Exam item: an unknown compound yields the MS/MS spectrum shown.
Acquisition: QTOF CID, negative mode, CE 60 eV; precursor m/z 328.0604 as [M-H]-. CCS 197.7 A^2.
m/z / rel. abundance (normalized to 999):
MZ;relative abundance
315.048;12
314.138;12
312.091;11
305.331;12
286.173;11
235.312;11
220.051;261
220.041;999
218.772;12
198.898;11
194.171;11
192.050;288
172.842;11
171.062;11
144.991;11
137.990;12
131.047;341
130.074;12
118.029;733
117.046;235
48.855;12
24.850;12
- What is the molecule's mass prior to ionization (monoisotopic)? 329.0680
- The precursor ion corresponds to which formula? C15H11ClN5O2-
- Assign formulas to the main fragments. 118.029 C7H4NO-
- Label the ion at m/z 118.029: C7H4NO-
- m/z 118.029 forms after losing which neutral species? C8H7ClN4O
- Empirical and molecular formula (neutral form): C15H12ClN5O2
- rdbe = 12
- What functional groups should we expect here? amide, methoxy, benzene ring, aryl chloride
- What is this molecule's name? 2-chloro-4-methoxy-N-[3-(1H-1,2,3,4-tetrazol-5-yl)phenyl]benzamide
- Best-matching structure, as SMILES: COc1ccc(C(=O)Nc2cccc(-c3nnn[nH]3)c2)c(Cl)c1
